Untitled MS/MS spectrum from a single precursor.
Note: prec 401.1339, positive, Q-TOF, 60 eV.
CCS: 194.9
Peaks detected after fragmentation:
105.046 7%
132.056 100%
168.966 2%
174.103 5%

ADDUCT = [M+H]+
FORMULA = C20H25BrN4
SMILES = CC(C)n1ncc2cc(CNC(C)(C)Cc3ccc(Br)cc3)cnc21
